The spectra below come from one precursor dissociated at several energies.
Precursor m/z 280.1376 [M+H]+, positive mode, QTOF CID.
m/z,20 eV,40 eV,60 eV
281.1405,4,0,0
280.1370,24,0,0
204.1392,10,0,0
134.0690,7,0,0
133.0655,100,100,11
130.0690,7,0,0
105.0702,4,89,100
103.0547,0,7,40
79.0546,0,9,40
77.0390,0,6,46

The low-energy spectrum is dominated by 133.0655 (C9H9O+), the high-energy spectrum by 105.0702 (C8H9+).
FRAGMENTS	204.1392 C13H18NO+, 133.0655 C9H9O+, 105.0702 C8H9+, 103.0547 C8H7+, 79.0546 C6H7+, 77.0390 C6H5+
FORMULA	C15H21NO2S
SMILES	Cc1cccc(C(=O)N2CCS(=O)C(C)(C)C2)c1C
